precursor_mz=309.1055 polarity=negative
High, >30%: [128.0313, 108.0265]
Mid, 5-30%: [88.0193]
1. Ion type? [M-H]-
2. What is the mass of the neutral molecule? 310.1129
3. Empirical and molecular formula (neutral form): C15H16F2N2O3
4. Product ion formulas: 128.0313 C6H4F2N-; 88.0193 C6H2N-
5. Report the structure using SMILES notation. CC1OC2(C)CC1(NC(=O)C(=O)Nc1cccc(F)c1F)C2
6. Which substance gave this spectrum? N'-(2,3-difluorophenyl)-N-{1,3-dimethyl-2-oxabicyclo[2.1.1]hexan-4-yl}ethanediamide
7. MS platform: Bruker timsTOF Pro 2
8. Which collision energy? 60 eV
9. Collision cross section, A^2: 173.0
